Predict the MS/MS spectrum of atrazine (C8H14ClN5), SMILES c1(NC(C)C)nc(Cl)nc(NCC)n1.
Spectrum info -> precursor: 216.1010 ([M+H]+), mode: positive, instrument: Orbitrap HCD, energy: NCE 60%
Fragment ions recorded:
{68.0241 : 100, 104.0007 : 93, 96.0553 : 60, 79.0054 : 56, 43.0290 : 41, 71.0601 : 30, 132.0321 : 25, 146.0227 : 20 C3H5ClN5+, 174.0542 : 18 C5H9ClN5+, 61.9790 : 10, 110.0459 : 9 C3H4N5+, 138.0773 : 7 C5H8N5+}
